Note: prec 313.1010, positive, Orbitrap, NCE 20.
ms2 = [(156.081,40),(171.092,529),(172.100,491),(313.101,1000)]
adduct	[M+H]+
formula	C17H16N2O2S
name	4-(phenylsulfonyl)-1,2,3,4-tetrahydrocyclopenta[b]indol-8-amine
smiles	Nc1cccc2c1c1c(n2S(=O)(=O)c2ccccc2)CCC1
